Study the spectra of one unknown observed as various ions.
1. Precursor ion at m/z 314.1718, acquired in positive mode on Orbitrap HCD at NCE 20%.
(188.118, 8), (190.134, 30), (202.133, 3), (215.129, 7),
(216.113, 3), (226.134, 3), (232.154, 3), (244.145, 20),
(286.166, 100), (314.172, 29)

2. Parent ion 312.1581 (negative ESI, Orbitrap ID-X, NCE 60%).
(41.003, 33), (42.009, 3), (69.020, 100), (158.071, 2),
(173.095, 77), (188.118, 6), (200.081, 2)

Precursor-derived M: 313.1645 from 314.1718 as [M+H]+; 313.1654 from 312.1581 as [M-H]-.
- Which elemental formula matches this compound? C15H19N7O
- Peak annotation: from the [M+H]+ precursor, 244.145 C14H18N3O+, 226.134 C14H16N3+, 190.134 C11H16N3+, 188.118 C11H14N3+
- Structure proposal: CC(C)c1nc2cc(NC(=O)CCn3cnnn3)ccc2n1C
